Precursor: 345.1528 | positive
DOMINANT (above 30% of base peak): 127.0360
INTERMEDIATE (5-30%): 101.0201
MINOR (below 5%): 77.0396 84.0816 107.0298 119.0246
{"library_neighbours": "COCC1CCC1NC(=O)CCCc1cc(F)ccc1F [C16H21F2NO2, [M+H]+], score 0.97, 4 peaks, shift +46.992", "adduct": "[M+H]+", "formula": "C18H18F2N4O", "fragments": "127.0360 C7H5F2+", "smiles": "N#Cc1c[nH]c(C(=O)NC2CCCN(Cc3c(F)cccc3F)C2)c1", "instrument": "Bruker timsTOF Pro 2", "collision_energy": "60 eV", "ccs": "188.0"}
